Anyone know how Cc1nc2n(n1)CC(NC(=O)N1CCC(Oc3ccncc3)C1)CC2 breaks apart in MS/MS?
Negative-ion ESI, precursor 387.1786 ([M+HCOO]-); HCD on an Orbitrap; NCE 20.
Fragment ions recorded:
94.0295:999 44.9978:358 341.1731:205 246.1359:46
